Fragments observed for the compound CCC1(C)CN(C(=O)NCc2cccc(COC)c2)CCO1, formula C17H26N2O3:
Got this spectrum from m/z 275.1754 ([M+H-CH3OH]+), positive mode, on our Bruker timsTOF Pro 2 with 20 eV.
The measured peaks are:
#Ion m/z	RA	label
87.081	4	C5H11O+
100.113	6	C6H14N+
105.070	8	C8H9+
128.108	100	C7H14NO+
146.060	8	C9H8NO+
156.103	12	C8H14NO2+
207.113	5	C11H15N2O2+
275.175	40	C16H23N2O2+
CCS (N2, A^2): 164.9
